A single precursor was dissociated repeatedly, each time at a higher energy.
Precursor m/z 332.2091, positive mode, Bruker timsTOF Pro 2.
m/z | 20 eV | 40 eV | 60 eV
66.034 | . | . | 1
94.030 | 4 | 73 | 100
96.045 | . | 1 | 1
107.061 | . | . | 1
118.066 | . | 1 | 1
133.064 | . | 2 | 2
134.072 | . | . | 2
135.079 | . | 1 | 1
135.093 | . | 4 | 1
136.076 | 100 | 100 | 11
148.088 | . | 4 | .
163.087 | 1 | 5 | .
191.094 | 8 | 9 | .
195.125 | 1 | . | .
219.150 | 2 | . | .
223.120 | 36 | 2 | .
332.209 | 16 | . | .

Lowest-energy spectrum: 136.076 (C8H10NO+) on top. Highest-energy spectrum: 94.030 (C5H4NO+) on top.
Adduct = [M+H]+
Formula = C17H25N5O2
Smiles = COCc1n[nH]c(C2CCCCN2C(=O)c2cccn2C(C)C)n1
Name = 2-[3-(methoxymethyl)-1H-1,2,4-triazol-5-yl]-1-[1-(propan-2-yl)-1H-pyrrole-2-carbonyl]piperidine
